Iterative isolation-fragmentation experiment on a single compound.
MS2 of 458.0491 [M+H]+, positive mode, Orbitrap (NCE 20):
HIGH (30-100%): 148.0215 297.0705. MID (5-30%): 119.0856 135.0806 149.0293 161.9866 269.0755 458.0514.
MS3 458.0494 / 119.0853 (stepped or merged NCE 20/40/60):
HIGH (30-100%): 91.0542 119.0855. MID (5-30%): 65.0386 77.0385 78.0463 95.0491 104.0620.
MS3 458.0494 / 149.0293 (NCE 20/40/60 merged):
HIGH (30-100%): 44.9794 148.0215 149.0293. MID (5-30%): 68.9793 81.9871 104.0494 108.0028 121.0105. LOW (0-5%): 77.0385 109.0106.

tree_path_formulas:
C22H18Cl2N3O2S+, minus C14H11Cl2N2O2 gives C8H7NS+
- Which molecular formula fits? C22H17Cl2N3O2S
- Name: diflapolin
- Output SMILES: Cc1cc(OCc2nc3ccccc3s2)ccc1NC(=O)Nc1ccc(Cl)c(Cl)c1
